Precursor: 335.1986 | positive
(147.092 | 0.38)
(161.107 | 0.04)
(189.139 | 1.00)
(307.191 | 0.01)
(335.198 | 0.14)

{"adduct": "[M+H]+", "neutral_mass": "334.1906", "candidate_formulas": "C19H22N6 (+2.2 ppm), C11H23F5N6 (+2.7 ppm), C18H27ClN4 (-3.3 ppm), C18H29F3S (-8.6 ppm), C12H27N6O3P (+9.3 ppm); 28 CHNOPSFCl formulas within 10 ppm", "formula": "C19H22N6", "smiles": "CC1CCN(C)c2ccccc2N1Cc1nnnn1-c1ccccc1", "name": "2,5-dimethyl-1-[(1-phenyl-1H-1,2,3,4-tetrazol-5-yl)methyl]-2,3,4,5-tetrahydro-1H-1,5-benzodiazepine", "instrument": "Bruker timsTOF Pro 2", "collision_energy": "20 eV", "ccs": "180.1"}
